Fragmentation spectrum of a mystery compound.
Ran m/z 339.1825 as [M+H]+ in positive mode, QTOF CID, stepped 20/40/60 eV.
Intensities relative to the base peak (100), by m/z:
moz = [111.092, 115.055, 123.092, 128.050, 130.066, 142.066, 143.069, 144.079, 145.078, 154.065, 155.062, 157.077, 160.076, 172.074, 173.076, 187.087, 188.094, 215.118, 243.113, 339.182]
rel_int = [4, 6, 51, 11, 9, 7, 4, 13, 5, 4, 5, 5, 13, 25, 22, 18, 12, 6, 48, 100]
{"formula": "C19H22N4O2", "smiles": "c1cccc2c(CNC(=O)C(C)n3nc(C)cc3C)cc(OC)nc12", "name": "2-(3,5-dimethyl-1H-pyrazol-1-yl)-N-[(2-methoxyquinolin-4-yl)methyl]propanamide"}
